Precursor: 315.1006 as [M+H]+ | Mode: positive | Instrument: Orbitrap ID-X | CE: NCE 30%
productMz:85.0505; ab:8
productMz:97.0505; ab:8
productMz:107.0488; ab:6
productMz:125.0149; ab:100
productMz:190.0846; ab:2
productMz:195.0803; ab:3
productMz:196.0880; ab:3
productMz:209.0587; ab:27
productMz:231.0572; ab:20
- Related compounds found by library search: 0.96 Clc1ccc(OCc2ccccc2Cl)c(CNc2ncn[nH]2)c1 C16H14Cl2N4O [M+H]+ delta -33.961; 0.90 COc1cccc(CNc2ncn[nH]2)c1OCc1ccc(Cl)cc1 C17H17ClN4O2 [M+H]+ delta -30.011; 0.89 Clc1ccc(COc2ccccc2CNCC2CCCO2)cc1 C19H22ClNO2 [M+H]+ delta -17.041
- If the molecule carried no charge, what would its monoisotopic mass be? 314.0934
- Formula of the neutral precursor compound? C16H15ClN4O
- What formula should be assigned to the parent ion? C16H16ClN4O+
- Fragment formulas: 231.0572 C14H12ClO+, 195.0803 C14H11O+, 125.0149 C7H6Cl+, 107.0488 C7H7O+, 97.0505 C3H5N4+, 85.0505 C2H5N4+
- Informative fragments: 125.0149 = chlorobenzyl
- Please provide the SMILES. Clc1cccc(COc2ccccc2CNc2ncn[nH]2)c1
- State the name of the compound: N-{2-[(3-chlorobenzyl)oxy]benzyl}-1H-1,2,4-triazol-3-amine
